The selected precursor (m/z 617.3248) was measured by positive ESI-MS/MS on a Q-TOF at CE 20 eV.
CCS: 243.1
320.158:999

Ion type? [2M+Na]+. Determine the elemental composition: C14H23N3O4.
